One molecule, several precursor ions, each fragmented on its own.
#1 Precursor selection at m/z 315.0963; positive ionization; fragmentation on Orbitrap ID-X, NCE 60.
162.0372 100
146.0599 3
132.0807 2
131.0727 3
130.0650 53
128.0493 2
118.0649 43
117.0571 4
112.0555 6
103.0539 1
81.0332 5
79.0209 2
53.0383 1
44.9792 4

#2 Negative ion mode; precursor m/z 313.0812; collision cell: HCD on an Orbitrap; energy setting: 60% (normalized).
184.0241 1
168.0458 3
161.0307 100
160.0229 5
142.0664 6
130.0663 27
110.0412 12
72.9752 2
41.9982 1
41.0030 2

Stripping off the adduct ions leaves 314.0890 from 315.0963 as [M+H]+; 314.0885 from 313.0812 as [M-H]-.
formula: C17H15FN2OS
fragments: from the [M-H]- precursor, 161.0307 C9H7NS-; 160.0229 C9H6NS-; 130.0663 C9H8N-; 110.0412 C6H5FN-
smiles: Cc1[nH]c2ccccc2c1SCC(=O)Nc1ccc(F)cc1
